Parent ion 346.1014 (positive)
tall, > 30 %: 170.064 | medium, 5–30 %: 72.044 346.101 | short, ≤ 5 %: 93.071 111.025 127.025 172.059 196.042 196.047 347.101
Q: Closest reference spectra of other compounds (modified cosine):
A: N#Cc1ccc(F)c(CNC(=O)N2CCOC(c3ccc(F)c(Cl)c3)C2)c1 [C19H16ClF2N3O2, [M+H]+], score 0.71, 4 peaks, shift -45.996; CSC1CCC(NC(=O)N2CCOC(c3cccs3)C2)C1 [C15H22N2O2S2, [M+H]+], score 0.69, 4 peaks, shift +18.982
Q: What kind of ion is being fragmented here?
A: [M+H]+
Q: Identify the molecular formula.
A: C17H16FN3O2S
Q: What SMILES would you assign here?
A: N#Cc1ccc(F)c(CNC(=O)N2CCOC(c3ccsc3)C2)c1
Q: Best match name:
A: N-[(5-cyano-2-fluorophenyl)methyl]-2-(thiophen-3-yl)morpholine-4-carboxamide
Q: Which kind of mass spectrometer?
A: Bruker timsTOF Pro 2
Q: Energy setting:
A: 20 eV
Q: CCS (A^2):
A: 177.8
